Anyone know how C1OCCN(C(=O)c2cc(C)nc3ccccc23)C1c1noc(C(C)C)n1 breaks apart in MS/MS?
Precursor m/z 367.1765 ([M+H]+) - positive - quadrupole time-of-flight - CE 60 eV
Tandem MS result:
# mass	norm. int.	label
101.039	0.06
115.055	0.16
140.050	0.06	C10H6N+
142.066	0.59	C10H8N+
143.073	1.00	C10H9N+
168.080	0.06
170.061	0.06	C11H8NO+
184.087	0.05
185.073	0.10	C11H9N2O+
197.108	0.08	C13H13N2+
Ion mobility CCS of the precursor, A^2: 193.6
